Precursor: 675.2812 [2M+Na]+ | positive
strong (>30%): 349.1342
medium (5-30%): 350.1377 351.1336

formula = C19H22N2OS
precursor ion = C38H44N4NaO2S2+
rdbe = 10
instrument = Bruker timsTOF Pro 2
collision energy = 40 eV
ccs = 266.3
